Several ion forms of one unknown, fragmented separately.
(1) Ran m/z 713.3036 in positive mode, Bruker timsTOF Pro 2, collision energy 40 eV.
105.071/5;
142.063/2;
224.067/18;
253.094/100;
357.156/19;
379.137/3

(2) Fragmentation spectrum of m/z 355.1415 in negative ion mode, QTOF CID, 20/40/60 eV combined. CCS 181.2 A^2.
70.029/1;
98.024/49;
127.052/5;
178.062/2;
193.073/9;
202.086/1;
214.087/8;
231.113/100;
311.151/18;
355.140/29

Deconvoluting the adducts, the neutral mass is 356.1482 from 713.3036 as [2M+H]+; 356.1488 from 355.1415 as [M-H]-.
formula	C18H20N4O4
fragments	from the [M-H]- precursor, 311.151 C17H19N4O2-; 231.113 C13H15N2O2-; 214.087 C13H12NO2-; 193.073 C8H9N4O2-; 98.024 C4H4NO2-
smiles	CC(c1ccccc1)N1CC(C(=O)Nc2ccn(CC(=O)O)n2)CC1=O
name	2-{3-[5-oxo-1-(1-phenylethyl)pyrrolidine-3-amido]-1H-pyrazol-1-yl}acetic acid
